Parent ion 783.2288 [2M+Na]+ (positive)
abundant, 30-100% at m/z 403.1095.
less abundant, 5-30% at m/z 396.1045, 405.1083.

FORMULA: C18H21FN2O4S
INSTRUMENT: Bruker timsTOF Pro 2
COLLISION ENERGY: 40 eV
CCS: 275.1
